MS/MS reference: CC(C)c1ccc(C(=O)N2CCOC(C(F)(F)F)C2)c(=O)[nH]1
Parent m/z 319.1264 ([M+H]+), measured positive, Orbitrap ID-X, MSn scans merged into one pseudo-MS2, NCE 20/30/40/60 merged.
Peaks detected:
182.081	100
164.071	17	C9H10NO2+
136.076	10	C8H10NO+
93.070	6
319.127	6	C14H18F3N2O3+
121.052	6	C7H7NO+
93.057	5	C6H7N+
108.081	5	C7H10N+
167.058	5
91.054	4
81.070	3
96.081	3	C6H10N+
